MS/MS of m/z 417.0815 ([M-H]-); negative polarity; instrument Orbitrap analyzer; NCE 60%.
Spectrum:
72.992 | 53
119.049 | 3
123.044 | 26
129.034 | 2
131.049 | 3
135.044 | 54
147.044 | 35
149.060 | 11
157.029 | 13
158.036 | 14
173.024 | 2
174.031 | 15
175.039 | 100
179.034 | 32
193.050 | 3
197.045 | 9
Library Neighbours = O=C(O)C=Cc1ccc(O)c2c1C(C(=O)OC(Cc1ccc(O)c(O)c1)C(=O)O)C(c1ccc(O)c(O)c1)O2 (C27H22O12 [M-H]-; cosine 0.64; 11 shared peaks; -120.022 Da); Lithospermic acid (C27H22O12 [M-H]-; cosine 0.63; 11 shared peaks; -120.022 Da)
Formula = C20H18O10
Fragments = 179.034 C9H7O4-, 175.039 C10H7O3-, 147.044 C9H7O2-, 135.044 C8H7O2-, 72.992 C2HO3-
Diagnostic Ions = 179.034 = caffeate
Class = Phenylpropanoids and polyketides / Cinnamic acids and derivatives
Np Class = Shikimates and Phenylpropanoids / Phenylpropanoids (C6-C3) / Cinnamic acids and derivatives
Smiles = C(=Cc1ccc(O)c(O)c1CC(=O)O)C(=O)OC(Cc1ccc(O)c(O)c1)C(=O)O
Name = Salvianolic acid D
Reported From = Salvia miltiorrhiza, Salvia chinensis, Salvia officinalis
